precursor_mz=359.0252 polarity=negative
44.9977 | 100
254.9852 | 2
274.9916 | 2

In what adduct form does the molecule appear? [M+HCOO]-. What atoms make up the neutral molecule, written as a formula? C12H15BrN2O3. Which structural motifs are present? amide, alcohol, pyridine, aryl bromide. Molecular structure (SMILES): CCC1(O)CN(C(=O)Cn2cc(Br)ccc2=O)C1. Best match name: 5-bromo-1-[2-(3-ethyl-3-hydroxyazetidin-1-yl)-2-oxoethyl]-1,2-dihydropyridin-2-one. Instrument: Orbitrap ID-X. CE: merged NCE 15/20/60.
